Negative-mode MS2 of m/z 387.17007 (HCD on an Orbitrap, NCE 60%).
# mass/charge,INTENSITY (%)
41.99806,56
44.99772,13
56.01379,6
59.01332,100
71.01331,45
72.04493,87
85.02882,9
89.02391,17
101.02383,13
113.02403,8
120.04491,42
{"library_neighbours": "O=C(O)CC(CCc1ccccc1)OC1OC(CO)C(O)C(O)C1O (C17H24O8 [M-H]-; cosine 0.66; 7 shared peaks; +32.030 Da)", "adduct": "[M-H]-", "neutral_mass": "388.1787", "candidate_formulas": "C9H22F6N8O2 (+0.9 ppm), C17H35ClFO2PS (+1.4 ppm), C22H23F3N2O (+2.8 ppm), C24H24N2O3 (-3.5 ppm); 49 CHNOPSFCl formulas within 5 ppm", "formula": "C24H24N2O3", "fragments": "120.04491 C7H6NO-; 72.04493 C3H6NO-; 56.01379 C2H2NO-; 41.99806 CNO-"}
